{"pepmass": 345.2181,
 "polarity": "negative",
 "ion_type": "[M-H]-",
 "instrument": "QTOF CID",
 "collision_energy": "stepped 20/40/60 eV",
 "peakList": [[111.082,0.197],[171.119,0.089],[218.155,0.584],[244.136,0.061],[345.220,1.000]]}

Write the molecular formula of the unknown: C20H30N2O3
Annotation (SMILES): C1CCC(CO)(C(NC(=O)NC2CCOCC2)c2ccccc2)CC1
Exam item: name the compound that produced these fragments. 1-{[1-(hydroxymethyl)cyclohexyl](phenyl)methyl}-3-(oxan-4-yl)urea
